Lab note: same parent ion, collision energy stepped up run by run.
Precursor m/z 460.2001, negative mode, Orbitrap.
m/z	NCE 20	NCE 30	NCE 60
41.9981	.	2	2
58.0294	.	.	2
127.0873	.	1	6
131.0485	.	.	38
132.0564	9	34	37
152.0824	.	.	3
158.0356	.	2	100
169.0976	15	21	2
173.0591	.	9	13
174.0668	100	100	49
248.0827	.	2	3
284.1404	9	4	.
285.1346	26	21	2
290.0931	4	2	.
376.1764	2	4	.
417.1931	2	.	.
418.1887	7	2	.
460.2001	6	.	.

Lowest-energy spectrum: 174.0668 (C9H8N3O-) on top. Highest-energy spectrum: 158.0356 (C8H4N3O-) on top.
Question: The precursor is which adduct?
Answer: [M-H]-
Question: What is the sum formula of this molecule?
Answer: C25H27N5O4
Question: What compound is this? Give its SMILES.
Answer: CC(=O)Nc1ccc(CC(=O)N2CCCC(c3nc(-c4ccc(NC(C)=O)cc4)no3)C2)cc1
Question: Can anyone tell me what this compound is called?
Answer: N-[4-(5-{1-[2-(4-ACETAMIDOPHENYL)ACETYL]PIPERIDIN-3-YL}-1,2,4-OXADIAZOL-3-YL)PHENYL]ACETAMIDE
